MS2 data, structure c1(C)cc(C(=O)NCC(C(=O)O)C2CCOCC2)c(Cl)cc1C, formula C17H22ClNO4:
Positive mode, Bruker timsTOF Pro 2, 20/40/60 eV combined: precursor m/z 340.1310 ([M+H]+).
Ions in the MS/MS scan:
167.0268 -> 100.0 <C9H8ClO+>
322.1210 -> 21.4 <C17H21ClNO3+>
139.0314 -> 14.9 <C8H8Cl+>
103.0546 -> 10.1 <C8H7+>
95.0498 -> 6.2 <C6H7O+>
139.0759 -> 5.4 <C8H11O2+>
77.0390 -> 3.7 <C6H5+>
340.1315 -> 2.2 <C17H23ClNO4+>
